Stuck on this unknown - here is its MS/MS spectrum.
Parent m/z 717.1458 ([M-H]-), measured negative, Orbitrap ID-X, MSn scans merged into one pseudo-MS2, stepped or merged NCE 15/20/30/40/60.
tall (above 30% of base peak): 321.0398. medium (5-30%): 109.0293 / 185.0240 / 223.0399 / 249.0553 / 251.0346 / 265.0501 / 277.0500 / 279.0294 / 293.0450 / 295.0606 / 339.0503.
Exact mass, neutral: 718.1534
What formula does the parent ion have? C36H29O16-
Fragment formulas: 339.0503 C18H11O7-; 321.0398 C18H9O6-; 295.0606 C17H11O5-; 293.0450 C17H9O5-; 251.0346 C15H7O4-; 249.0553 C16H9O3-; 185.0240 C11H5O3-; 109.0293 C6H5O2-
What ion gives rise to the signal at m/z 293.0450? C17H9O5-
Which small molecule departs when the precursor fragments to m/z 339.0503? C18H18O9
Anyone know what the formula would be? C36H30O16
Degree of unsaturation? 22
Which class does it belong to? Phenylpropanoids and polyketides > Stilbenes
Substructures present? carboxylic acid; ester; phenol; benzene ring
Structural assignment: O=C(C=Cc1ccc(O)c(O)c1C(=Cc1ccc(O)c(O)c1)C(=O)OC(Cc1ccc(O)c(O)c1)C(=O)O)OC(Cc1ccc(O)c(O)c1)C(=O)O
Which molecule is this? Salvianolic acid E
